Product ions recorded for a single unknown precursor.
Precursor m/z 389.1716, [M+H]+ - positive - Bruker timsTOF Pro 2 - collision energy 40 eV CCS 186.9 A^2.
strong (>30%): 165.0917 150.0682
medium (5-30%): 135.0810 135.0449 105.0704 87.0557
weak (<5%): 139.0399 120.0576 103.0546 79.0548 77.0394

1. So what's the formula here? C20H24N2O6
2. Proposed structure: COc1ccc(OC)c(C(C)NC(=O)NCCOc2ccc3c(c2)OCO3)c1
